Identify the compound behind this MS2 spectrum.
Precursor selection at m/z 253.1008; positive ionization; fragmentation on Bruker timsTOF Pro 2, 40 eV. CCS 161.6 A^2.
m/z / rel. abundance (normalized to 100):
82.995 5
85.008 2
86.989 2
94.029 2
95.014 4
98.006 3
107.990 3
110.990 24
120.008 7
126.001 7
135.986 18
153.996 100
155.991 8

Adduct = [M+H-CH3OH]+
Precursor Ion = C12H17N2O2S+
Fragments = 153.996 C6H4NO2S+; 135.986 C6H2NOS+; 126.001 C5H4NOS+; 110.990 C5H3OS+; 95.014 C5H3O2+; 82.995 C4H3S+
Formula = C13H20N2O3S
Rdbe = 5
Groups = amide, methoxy, thiophene
Smiles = C(OC)C(CCCC)NC(=O)c1cc(C(N)=O)cs1
